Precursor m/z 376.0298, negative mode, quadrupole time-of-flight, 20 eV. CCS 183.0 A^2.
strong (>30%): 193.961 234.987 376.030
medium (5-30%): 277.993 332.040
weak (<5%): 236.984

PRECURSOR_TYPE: [M-H]-
Which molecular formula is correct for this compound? C16H16BrN3O3
Elemental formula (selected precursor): C16H15BrN3O3-
Q: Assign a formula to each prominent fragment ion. 332.040 C15H15BrN3O-; 277.993 C11H9BrN3O-; 234.987 C10H8BrN2-
Structure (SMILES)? C1C(C(=O)O)CCN1C(=O)c1cc(C)n(-c2ccc(Br)cc2)n1
